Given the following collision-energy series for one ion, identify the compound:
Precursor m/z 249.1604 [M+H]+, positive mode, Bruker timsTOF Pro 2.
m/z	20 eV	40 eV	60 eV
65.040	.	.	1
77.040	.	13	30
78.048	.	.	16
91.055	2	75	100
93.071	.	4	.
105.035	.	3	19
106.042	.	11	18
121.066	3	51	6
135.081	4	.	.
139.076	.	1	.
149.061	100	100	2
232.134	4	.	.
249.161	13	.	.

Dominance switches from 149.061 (C9H9O2+) to 91.055 (C7H7+) across the collision energy range.
Determine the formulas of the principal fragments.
149.061 C9H9O2+, 121.066 C8H9O+, 106.042 C7H6O+, 105.035 C7H5O+, 91.055 C7H7+, 78.048 C6H6+, 77.040 C6H5+
Proposed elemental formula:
C14H20N2O2
Please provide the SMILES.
COc1cc(C(=O)N2CCC(N)CC2)ccc1C
Known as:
1-(3-methoxy-4-methylbenzoyl)piperidin-4-amine
